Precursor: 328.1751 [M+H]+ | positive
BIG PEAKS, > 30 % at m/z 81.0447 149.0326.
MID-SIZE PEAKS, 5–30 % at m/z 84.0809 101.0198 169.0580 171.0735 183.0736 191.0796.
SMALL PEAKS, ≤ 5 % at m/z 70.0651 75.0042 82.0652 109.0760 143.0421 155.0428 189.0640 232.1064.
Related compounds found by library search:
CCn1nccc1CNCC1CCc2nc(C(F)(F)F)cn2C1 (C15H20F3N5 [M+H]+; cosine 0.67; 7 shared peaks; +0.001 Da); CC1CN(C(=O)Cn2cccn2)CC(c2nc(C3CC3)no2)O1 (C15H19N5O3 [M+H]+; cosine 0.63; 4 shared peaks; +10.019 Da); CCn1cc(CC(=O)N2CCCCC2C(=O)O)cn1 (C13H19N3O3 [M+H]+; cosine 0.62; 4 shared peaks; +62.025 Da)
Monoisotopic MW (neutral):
327.1671
Formula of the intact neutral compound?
C15H20F3N5
Write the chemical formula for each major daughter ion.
191.0796 C8H10F3N2+, 183.0736 C9H9F2N2+, 171.0735 C8H9F2N2+, 169.0580 C8H7F2N2+, 149.0326 C5H4F3N2+, 109.0760 C6H9N2+, 84.0809 C5H10N+, 81.0447 C4H5N2+
Contained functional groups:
tertiary amine, piperidine, pyrazole, trifluoromethyl
Write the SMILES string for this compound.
FC(F)(F)c1cc(C2CCCN(CCCc3cn[nH]c3)C2)n[nH]1
Which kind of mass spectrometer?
Bruker timsTOF Pro 2
Energy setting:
60 eV
CCS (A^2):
174.4
